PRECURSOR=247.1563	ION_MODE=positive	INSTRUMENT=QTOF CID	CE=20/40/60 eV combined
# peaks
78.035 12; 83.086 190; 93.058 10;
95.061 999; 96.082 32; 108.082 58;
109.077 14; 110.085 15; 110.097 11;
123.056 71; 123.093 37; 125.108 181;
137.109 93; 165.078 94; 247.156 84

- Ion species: [M+H]+
- What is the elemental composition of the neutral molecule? C13H18N4O
- Structure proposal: c1cn(Cc2nc(C(C)C3(C)CC3)no2)nc1C
- Name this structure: 5-[(3-methyl-1H-pyrazol-1-yl)methyl]-3-[1-(1-methylcyclopropyl)ethyl]-1,2,4-oxadiazole
